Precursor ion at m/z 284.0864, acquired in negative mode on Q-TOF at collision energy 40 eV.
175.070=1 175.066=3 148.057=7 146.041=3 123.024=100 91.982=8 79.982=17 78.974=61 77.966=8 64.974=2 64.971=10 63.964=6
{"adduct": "[M-H]-", "formula": "C12H16FN3O2S", "precursor_ion": "C12H15FN3O2S-", "smiles": "CN(C)S(=O)(=O)NCCc1c[nH]c2cc(F)ccc12", "name": "{[2-(6-fluoro-1H-indol-3-yl)ethyl]sulfamoyl}dimethylamine"}
